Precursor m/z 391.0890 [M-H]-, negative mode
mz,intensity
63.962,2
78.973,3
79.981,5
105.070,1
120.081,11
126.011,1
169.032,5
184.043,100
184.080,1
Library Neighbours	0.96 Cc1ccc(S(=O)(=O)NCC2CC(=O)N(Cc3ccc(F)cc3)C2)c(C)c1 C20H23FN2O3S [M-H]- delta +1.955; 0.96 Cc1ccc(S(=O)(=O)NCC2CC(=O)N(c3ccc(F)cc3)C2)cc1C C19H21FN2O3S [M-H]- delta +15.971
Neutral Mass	392.0961
Candidate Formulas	C19H21ClN2O3S (+0.3 ppm), C11H21N8O2PS2 (-1.0 ppm), C12H27Cl2N4O2PS (-1.7 ppm); 94 CHNOPSFCl formulas within 5 ppm
Formula	C19H21ClN2O3S
Smiles	Cc1ccc(S(=O)(=O)NCC2CC(=O)N(c3ccc(Cl)cc3)C2)c(C)c1
Instrument	Orbitrap ID-X
Collision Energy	NCE 60%
